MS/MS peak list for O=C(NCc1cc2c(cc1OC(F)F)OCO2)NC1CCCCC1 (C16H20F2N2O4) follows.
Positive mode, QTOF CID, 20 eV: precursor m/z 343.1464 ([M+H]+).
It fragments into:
| m/z | rel. int. | ion |
|---|---|---|
| 151.0394 | 999 | C8H7O3+ |
| 201.0365 | 602 | C9H7F2O3+ |
| 178.0505 | 410 |  |
| 343.1466 | 374 | C16H21F2N2O4+ |
| 323.1409 | 94 | C16H20FN2O4+ |
| 155.1183 | 81 | C8H15N2O+ |
| 198.0566 | 78 | C9H9FNO3+ |
| 83.0858 | 22 | C6H11+ |
